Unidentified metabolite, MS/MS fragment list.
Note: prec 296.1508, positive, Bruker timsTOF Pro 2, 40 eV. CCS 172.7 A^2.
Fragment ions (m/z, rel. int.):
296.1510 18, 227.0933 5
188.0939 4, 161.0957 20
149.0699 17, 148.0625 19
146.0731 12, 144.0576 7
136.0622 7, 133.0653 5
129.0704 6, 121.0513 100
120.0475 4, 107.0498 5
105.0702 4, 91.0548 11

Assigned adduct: [M+H]+. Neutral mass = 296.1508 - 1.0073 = 295.1435 Da.
Formula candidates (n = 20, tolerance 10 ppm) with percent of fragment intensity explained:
C8H19ClFN9 -0.3 ppm, 36%
C16H17N5O +0.7 ppm, 98%
C13H18FN5O2 -3.1 ppm, 96%
Going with C16H17N5O here - most fragments fit it, +0.7 ppm off, RDBE 11.
Interpretation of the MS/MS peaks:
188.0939 C9H10N5+, loss of C7H8O
161.0957 C11H13O+, loss of C5H5N5
148.0625 C6H6N5+, loss of C10H12O
136.0622 C5H6N5+, loss of C11H12O
133.0653 C9H9O+, loss of C7H9N5
129.0704 C10H9+, loss of C6H9N5O
121.0513 C5H5N4+, loss of C11H13NO
107.0498 C7H7O+, loss of C9H11N5
91.0548 C7H7+, loss of C9H11N5O; benzyl/tropylium
The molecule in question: 2-(4-methoxyphenyl)-1-{[1,2,4]triazolo[4,3-b]pyridazin-6-yl}pyrrolidine (C16H17N5O), SMILES COc1ccc(C2CCCN2c2ccc3nncn3n2)cc1.
